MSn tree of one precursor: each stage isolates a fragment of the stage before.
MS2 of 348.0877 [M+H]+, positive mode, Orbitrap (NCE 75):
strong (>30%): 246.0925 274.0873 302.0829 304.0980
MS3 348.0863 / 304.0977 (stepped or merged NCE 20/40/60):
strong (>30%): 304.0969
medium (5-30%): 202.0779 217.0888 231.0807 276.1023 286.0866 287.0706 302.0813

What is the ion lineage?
C20H14NO5+, minus CO2 gives C19H14NO3+
Deduce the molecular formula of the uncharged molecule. C20H13NO5
Which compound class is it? Benzopyrans / 1-benzopyrans
Structure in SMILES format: Nc1ccc2c(c1)C1(OC2=O)c2ccc(O)cc2Oc2cc(O)ccc21
Compound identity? 6-Aminofluorescein
